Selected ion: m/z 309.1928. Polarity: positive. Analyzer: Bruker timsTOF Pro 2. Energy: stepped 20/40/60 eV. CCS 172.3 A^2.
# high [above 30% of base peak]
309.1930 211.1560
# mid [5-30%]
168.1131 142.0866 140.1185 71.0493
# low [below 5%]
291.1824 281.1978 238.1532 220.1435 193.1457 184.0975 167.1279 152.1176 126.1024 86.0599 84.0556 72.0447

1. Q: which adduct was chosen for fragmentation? [M+H]+
2. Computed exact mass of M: 308.1848
3. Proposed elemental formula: C15H24N4O3
4. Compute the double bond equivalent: 6
5. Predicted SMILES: c1(C2CN(C(=O)C3CCCO3)CCO2)nc(C(C)(C)C)n[nH]1
